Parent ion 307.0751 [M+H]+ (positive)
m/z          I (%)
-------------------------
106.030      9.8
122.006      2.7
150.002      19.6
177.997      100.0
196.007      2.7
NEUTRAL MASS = 306.0674
FORMULA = C14H14N2O4S
PRECURSOR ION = C14H15N2O4S+
FRAGMENTS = 177.997 C8H4NO2S+, 150.002 C7H4NOS+
SMILES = n1c(C(=O)N2CCC(C)(C(=O)O)C2)csc1-c1ccoc1
NAME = 1-[2-(furan-3-yl)-1,3-thiazole-4-carbonyl]-3-methylpyrrolidine-3-carboxylic acid
INSTRUMENT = Bruker timsTOF Pro 2
COLLISION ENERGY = 40 eV
CCS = 245.7
